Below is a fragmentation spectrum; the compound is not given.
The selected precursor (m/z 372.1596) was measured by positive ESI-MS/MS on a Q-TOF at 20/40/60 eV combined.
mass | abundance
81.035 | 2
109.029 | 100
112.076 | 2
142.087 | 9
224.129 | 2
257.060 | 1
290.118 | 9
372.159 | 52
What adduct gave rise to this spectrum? [M+H]+
Which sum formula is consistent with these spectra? C16H25N3O5S
Molecular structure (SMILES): Cc1ccoc1C(=O)N1CCN(S(=O)(=O)N2CC(C)OC(C)C2)CC1
